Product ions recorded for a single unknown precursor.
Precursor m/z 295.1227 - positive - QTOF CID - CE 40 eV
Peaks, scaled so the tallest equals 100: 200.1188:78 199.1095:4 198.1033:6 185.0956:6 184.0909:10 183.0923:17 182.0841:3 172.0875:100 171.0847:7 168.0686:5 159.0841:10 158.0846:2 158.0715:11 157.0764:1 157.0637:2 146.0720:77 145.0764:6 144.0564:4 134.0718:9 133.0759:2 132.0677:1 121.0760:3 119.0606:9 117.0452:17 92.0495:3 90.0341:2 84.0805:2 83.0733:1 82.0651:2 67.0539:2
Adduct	[M+H]+
Formula	C13H18N4O2S
Name	N-[1-(3-cyano-6-methylpyridin-2-yl)piperidin-3-yl]methanesulfonamide
Smiles	Cc1ccc(C#N)c(N2CCCC(NS(C)(=O)=O)C2)n1
